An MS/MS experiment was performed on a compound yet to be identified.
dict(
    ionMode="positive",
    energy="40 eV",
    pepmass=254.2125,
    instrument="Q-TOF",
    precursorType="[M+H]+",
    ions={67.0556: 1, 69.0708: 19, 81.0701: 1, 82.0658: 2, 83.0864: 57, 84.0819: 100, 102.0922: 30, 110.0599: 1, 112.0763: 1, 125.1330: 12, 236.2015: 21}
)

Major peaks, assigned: 236.2015 C15H26NO+, 102.0922 C5H12NO+, 84.0819 C5H10N+, 83.0864 C6H11+, 69.0708 C5H9+
What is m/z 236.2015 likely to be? C15H26NO+
What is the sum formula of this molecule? C15H27NO2
Unsaturation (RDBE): 3
Common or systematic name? (3R)-1-(3,3,5-trimethylcyclohexanecarbonyl)piperidin-3-ol
SMILES: CC1CC(C(=O)N2CCCC(O)C2)CC(C)(C)C1
